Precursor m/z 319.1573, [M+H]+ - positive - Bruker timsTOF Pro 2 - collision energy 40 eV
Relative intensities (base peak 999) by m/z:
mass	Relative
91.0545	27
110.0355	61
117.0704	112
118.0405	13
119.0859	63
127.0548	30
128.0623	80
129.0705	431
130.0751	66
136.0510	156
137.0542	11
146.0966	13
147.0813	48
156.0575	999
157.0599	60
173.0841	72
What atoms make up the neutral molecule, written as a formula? C16H19FN4O2
Which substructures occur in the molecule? alcohol, urea, benzene ring, pyrazole
Proposed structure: O=C(Nc1ccn(CCF)n1)NC1c2ccccc2CCC1O
